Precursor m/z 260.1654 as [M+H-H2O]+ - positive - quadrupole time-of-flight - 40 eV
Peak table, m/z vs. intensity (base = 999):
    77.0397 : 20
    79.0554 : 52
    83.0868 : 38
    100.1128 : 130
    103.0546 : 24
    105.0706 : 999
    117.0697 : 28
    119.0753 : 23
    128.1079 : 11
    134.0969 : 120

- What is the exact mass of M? 277.1678
- Looking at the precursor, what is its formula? C16H22NO2+
- Which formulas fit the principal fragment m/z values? 134.0969 C9H12N+; 105.0706 C8H9+; 100.1128 C6H14N+
- Which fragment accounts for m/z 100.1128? C6H14N+
- Which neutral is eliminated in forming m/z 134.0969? C7H10O2
- Class-specific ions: 77.0397 = phenyl
- Composition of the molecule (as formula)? C16H23NO3
- Degrees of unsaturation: 6
- Moieties: carboxylic acid; amide; benzene ring
- Structure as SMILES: CCC(CC)(CNC(=O)Cc1ccc(C)cc1)C(=O)O
